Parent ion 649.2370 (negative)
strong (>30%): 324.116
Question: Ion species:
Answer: [2M-H]-
Question: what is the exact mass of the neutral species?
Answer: 325.1227
Question: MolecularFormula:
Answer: C18H16FN3O2
Question: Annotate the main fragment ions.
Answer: 324.116 C18H15FN3O2-
Question: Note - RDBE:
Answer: 12
Question: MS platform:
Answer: Bruker timsTOF Pro 2
Question: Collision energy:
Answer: 20 eV
Question: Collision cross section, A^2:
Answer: 243.5
